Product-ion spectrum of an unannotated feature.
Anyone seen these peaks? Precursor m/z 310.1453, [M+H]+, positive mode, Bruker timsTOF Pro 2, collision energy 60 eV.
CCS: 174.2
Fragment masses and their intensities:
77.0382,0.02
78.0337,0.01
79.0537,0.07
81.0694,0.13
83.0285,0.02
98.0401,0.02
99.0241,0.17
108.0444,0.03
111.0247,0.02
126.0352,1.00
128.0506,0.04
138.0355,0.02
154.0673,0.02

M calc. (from [M+H]+): 310.1453 - 1.0073 = 309.1380 Da
Accurate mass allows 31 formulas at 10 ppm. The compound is C16H20FNO4 (+1.3 ppm, 7 rings plus double bonds).
Proposed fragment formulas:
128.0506 C6H7FNO+, loss of C10H14O3
126.0352 C6H5FNO+, loss of C10H16O3
81.0694 C6H9+, loss of C10H12FNO4
79.0537 C6H7+, loss of C10H14FNO4
Compound: CCOc1ccc(NC(=O)C2CCCC(C(=O)O)C2)c(F)c1; Formula: C16H20FNO4
